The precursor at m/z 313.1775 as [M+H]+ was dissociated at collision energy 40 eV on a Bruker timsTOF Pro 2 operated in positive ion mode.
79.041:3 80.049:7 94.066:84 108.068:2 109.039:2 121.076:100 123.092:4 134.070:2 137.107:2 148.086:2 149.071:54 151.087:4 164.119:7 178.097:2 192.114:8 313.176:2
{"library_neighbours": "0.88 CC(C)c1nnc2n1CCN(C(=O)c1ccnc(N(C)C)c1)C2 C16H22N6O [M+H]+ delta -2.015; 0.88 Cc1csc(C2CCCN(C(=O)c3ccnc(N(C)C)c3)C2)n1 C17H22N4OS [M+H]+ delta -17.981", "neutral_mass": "312.1699", "candidate_formulas": "C16H20N6O (+1.2 ppm), C21H22F2 (+4.1 ppm), C11H26FN4O3P (-7.8 ppm); 30 CHNOPSFCl formulas within 10 ppm", "formula": "C16H20N6O", "smiles": "CN(C)c1cc(C(=O)N2CCN(c3cnccn3)CC2)ccn1"}
